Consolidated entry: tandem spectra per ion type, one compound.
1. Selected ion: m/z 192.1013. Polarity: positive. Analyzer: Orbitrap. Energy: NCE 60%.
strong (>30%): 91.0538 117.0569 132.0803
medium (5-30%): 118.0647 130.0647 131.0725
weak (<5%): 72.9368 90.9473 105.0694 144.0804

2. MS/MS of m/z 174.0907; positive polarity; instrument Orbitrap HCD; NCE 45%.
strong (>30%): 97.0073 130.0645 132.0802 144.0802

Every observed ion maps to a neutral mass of 191.0940 from 192.1013 as [M+H]+; 191.0940 from 174.0907 as [M+H-H2O]+.
Determine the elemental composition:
C11H13NO2
What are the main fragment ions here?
from the [M+H]+ precursor, 132.0803 C9H10N+; 130.0647 C9H8N+; 118.0647 C8H8N+; 117.0569 C8H7N+; 91.0538 C7H7+
Molecular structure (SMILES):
CN1CC(CC(=O)O)c2ccccc21
